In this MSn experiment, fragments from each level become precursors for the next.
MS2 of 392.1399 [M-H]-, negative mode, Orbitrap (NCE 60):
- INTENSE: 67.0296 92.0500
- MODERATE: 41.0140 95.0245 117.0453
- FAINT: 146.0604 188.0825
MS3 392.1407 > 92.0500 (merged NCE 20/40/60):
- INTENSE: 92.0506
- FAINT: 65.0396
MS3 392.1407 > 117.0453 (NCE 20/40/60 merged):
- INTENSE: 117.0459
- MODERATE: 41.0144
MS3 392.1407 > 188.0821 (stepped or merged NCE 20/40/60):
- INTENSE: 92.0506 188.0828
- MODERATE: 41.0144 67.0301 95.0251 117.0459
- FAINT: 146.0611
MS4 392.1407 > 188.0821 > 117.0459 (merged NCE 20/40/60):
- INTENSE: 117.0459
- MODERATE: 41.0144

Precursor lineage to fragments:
C17H22N5O4S- -(C11H16N4O4S)-> C6H6N-
C17H22N5O4S- -(C10H17N3O4S)-> C7H5N2-
formula: C17H23N5O4S
smiles: S1(=O)(=O)CCN(CCNC(=O)C2=NC(C)C(=O)N(c3ccccc3)N2)CC1
